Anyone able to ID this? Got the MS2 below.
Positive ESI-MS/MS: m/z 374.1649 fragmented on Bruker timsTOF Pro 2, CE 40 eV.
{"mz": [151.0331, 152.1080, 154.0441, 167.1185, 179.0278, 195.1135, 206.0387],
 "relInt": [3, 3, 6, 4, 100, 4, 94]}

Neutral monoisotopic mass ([M+H]+): 374.1649 - 1.0073 = 373.1576 Da
Formula: C18H23N5O2S, +1.0 ppm, RDBE 10 (one of 75 candidates at 10 ppm).
Interpreting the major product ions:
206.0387 C9H8N3OS+, loss of C9H16N2O
195.1135 C10H15N2O2+, loss of C8H9N3S
167.1185 C9H15N2O+, loss of C9H9N3OS
152.1080 C9H14NO+, loss of C9H10N4OS
Spectrum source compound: CCc1csc(-n2cc(C(=O)N3CCC4(CCN(C)C4=O)CC3)cn2)n1, C18H23N5O2S.
